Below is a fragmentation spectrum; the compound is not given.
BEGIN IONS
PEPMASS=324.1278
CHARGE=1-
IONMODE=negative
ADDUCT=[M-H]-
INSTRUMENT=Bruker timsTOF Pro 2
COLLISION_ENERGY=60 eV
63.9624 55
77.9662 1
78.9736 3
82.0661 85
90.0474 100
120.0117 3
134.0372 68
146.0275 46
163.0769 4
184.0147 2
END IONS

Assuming [M-H]-, subtracting the adduct gives 324.1278 + 1.0073 = 325.1351 Da for the neutral.
Elemental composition C16H23NO4S (+0.9 ppm, RDBE 6), picked from 37 formulas within 10 ppm.
How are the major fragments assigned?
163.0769 C10H11O2-, loss of C6H11NO2S
146.0275 C5H8NO2S-, loss of C11H14O2
134.0372 C8H6O2-, loss of C8H16NO2S
90.0474 C7H6-, loss of C9H16NO4S
82.0661 C5H8N-, loss of C11H14O4S
78.9736 HNO2S-, loss of C16H21O2
63.9624 O2S-, loss of C16H22NO2
Substructure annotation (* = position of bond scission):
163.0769 *Cc1ccc(C(=O)OCC)cc1
90.0474 *Cc1ccc(*)cc1
78.9736 *NS(*)(=O)=O
Output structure CCOC(=O)c1ccc(CS(=O)(=O)NC(C)(C)C2CC2)cc1, formula C16H23NO4S.
